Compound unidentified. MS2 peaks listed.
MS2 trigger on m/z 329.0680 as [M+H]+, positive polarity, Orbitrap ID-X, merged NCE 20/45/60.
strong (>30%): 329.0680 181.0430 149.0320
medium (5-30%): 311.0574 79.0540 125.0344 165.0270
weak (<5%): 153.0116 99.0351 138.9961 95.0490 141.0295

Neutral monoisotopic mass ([M+H]+): 329.0680 - 1.0073 = 328.0607 Da
Formula: C13H11F3N4OS, +0.5 ppm, RDBE 9 (one of 47 candidates at 5 ppm).
Fragment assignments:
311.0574 C13H10F3N4S+, loss of water (H2O)
181.0430 C8H9N2OS+, loss of C5H3F3N2
149.0320 C5H4F3N2+, loss of C8H8N2OS
Our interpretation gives N-(4,5,6,7-tetrahydro-1,3-benzothiazol-2-yl)-4-(trifluoromethyl)pyrimidine-2-carboxamide (C13H11F3N4OS): O=C(Nc1nc2c(s1)CCCC2)c1nccc(C(F)(F)F)n1
